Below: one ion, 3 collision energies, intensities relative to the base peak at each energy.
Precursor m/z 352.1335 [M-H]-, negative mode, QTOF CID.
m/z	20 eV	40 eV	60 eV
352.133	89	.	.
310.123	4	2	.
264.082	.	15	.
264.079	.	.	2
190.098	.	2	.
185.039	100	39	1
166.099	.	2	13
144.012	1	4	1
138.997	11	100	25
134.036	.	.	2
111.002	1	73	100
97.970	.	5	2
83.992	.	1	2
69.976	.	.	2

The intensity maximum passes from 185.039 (C7H9N2O2S-) at low energy to 111.002 (C4H3N2S-) at high energy.
{"formula": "C16H23N3O4S", "smiles": "CCOC(=O)c1sc(NC(=O)C(NC(C)=O)C2CCCC2)nc1C", "name": "ethyl 2-(2-cyclopentyl-2-acetamidoacetamido)-4-methyl-1,3-thiazole-5-carboxylate"}
